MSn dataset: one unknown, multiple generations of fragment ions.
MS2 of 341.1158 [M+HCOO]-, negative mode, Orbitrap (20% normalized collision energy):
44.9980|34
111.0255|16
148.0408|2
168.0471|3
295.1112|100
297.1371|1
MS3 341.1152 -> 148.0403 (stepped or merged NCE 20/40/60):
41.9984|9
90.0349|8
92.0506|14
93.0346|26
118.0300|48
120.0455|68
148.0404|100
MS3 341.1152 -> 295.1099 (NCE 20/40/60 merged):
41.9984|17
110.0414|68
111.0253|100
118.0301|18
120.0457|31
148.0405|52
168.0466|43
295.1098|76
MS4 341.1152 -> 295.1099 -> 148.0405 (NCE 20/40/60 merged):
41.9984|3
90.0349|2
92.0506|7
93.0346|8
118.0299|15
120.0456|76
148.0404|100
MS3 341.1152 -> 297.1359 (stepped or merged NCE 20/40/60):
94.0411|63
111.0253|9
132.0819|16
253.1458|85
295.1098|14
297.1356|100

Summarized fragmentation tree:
C15H18FN2O6- -(C7H12FNO4)-> C8H6NO2-
C15H18FN2O6- -(CH2O2)-> C14H16FN2O4- -(C6H10FNO2)-> C8H6NO2-
1. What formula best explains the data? C14H17FN2O4
2. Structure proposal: c1(F)ccccc1OCC(=O)N1CCC(O)(C(N)=O)CC1
